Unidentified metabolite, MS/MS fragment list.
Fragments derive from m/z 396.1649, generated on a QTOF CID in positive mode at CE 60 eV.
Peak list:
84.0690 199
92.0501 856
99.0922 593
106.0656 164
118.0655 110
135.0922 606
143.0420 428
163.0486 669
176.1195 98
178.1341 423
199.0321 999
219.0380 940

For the [M+H]+ case the neutral comes to 396.1649 - 1.0073 = 395.1576 Da.
Exam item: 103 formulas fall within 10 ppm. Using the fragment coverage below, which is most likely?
C15H21F4N5O3 -1.1 ppm, 100%
C14H22N9O3P -1.8 ppm, 100%
C18H20F3N5O2 +1.8 ppm, 100%
Fragment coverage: C18H20F3N5O2 equals C15H21F4N5O3. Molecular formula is C18H20F3N5O2 (+1.8 ppm, RDBE 10).
Annotated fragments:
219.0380 C8H6F3N2O2+, loss of C10H15N3
199.0321 C8H5F2N2O2+, loss of C10H16FN3
178.1341 C10H16N3+, loss of C8H5F3N2O2
163.0486 C6H6F3N2+, loss of C12H15N3O2
143.0420 C6H5F2N2+, loss of C12H16FN3O2
135.0922 C8H11N2+, loss of C10H10F3N3O2
99.0922 C5H11N2+, loss of C13H10F3N3O2
Fragment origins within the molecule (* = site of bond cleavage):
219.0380 *C(=O)Nc1cccn(CC(F)(F)F)c1=O
178.1341 *N1CCN(Cc2ccccn2)CC1
99.0922 *CN1CCN(*)CC1
Final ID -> O=C(Nc1cccn(CC(F)(F)F)c1=O)N1CCN(Cc2ccccn2)CC1 | C18H20F3N5O2
